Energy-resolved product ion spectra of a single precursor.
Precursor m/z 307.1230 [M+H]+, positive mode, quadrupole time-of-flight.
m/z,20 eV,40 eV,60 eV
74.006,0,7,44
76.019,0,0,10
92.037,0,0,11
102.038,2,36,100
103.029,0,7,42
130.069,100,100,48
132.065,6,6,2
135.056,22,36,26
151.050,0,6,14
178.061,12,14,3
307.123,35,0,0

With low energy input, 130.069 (C6H12NS+) is the prominent product ion; with high energy input, 102.038 (C4H8NS+) is.
Fragments: 178.061 C8H8N3O2+; 135.056 C7H7N2O+; 130.069 C6H12NS+; 102.038 C4H8NS+; 74.006 C2H4NS+
Formula: C14H18N4O2S
Name: 4-{1-[3-(2-methoxypyridin-4-yl)-1,2,4-oxadiazol-5-yl]ethyl}thiomorpholine
Smiles: COc1cc(-c2noc(C(C)N3CCSCC3)n2)ccn1
